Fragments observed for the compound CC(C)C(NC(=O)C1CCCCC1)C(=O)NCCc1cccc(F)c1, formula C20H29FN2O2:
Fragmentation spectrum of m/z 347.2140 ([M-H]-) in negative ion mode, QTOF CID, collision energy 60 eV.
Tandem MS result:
high: [109.046 [C7H6F-]]
mid: [115.088 [C5H11N2O-] 89.040 [C7H5-]]
low: [125.096 [C8H13O-]]
CCS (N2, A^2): 190.3
